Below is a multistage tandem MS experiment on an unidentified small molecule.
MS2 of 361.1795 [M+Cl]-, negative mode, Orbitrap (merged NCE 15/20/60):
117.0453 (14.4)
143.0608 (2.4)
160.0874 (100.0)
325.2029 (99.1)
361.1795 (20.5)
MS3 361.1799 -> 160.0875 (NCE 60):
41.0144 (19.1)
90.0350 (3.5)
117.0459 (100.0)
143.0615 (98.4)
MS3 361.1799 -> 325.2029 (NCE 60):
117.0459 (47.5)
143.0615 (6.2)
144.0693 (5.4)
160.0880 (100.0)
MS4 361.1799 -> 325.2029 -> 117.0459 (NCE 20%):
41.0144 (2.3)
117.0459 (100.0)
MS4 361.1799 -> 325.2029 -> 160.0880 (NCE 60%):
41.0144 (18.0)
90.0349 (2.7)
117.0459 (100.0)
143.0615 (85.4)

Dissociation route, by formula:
C19H26ClN4O- -(C10H16ClNO)-> C9H10N3-
C19H26ClN4O- -(ClH)-> C19H25N4O- -(C12H20N2O)-> C7H5N2-
C19H26ClN4O- -(ClH)-> C19H25N4O- -(C10H15NO)-> C9H10N3-
{"formula": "C19H26N4O", "smiles": "CC(NC(=O)NC1CCC2CCCC2C1)c1nc2ccccc2[nH]1"}
